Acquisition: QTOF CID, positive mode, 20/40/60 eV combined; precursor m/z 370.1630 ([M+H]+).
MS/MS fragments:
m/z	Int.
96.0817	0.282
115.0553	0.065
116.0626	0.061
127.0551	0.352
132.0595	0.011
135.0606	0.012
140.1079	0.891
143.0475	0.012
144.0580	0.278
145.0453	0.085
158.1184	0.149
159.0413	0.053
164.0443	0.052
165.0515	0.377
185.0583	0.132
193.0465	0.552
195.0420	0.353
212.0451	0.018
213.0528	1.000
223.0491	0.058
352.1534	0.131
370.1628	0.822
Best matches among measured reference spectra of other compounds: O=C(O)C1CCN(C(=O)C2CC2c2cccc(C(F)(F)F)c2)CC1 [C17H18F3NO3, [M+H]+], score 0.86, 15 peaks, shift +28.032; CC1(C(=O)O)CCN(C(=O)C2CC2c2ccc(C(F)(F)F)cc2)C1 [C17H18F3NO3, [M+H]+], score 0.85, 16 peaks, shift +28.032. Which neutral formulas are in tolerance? C14H20FN7O4 (-1.0 ppm), C14H28NO8P (+1.3 ppm), C19H22F3NO3 (+1.5 ppm), C13H23F3N5O2P (+4.3 ppm), C16H26F3NO3S (-7.7 ppm); 66 CHNOPSFCl formulas within 10 ppm. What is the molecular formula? C19H22F3NO3. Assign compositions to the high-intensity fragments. 213.0528 C11H8F3O+, 195.0420 C11H6F3+, 193.0465 C11H7F2O+, 165.0515 C10H7F2+, 140.1079 C8H14NO+. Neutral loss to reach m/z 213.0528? C8H15NO2. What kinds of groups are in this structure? carboxylic acid; amide; benzene ring; piperidine; trifluoromethyl. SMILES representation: O=C(O)CCC1CCCN(C(=O)C2CC2c2ccc(C(F)(F)F)cc2)C1.
